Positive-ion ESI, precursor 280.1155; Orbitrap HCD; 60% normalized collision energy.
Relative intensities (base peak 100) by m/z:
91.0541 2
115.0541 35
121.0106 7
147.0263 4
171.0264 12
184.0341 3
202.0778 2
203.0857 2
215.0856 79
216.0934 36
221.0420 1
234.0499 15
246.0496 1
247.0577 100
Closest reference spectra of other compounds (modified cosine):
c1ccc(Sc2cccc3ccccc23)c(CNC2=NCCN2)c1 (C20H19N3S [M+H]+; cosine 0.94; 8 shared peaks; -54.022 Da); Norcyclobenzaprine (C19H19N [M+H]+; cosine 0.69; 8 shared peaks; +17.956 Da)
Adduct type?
[M+H]+
Which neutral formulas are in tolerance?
C12H16F3NO3 (0.0 ppm), C18H17NS (+0.2 ppm), C7H17ClF3N5O (+3.0 ppm); 11 CHNOPSFCl formulas within 5 ppm
Suggest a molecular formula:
C18H17NS
Formula, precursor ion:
C18H18NS+
RDB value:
11
Proper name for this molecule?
IFN alpha-IFNAR-IN-1
Give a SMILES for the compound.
c1(CNC)ccccc1Sc1cccc2ccccc12
